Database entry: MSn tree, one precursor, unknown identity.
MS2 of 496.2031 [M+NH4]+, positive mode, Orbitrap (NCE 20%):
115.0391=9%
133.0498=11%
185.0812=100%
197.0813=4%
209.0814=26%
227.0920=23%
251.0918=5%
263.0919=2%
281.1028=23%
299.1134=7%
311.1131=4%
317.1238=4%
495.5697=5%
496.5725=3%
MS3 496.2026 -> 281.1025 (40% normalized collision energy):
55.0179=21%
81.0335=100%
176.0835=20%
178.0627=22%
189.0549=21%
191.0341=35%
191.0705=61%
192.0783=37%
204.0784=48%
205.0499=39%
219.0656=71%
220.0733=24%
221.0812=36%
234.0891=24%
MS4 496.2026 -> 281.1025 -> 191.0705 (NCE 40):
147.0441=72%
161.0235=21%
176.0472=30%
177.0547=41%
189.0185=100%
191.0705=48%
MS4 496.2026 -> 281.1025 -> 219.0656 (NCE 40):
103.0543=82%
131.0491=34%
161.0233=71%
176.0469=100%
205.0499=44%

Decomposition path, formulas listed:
C20H34NO13+ -(C6H17NO7)-> C14H17O6+ -(C3H6O3)-> C11H11O3+
C20H34NO13+ -(C6H17NO7)-> C14H17O6+ -(C2H6O2)-> C12H11O4+
formula: C20H30O13
smiles: c1(OC)cc(OC2OC(COC3OCC(O)C(O)C3O)C(O)C(O)C2O)cc(OC)c1OC
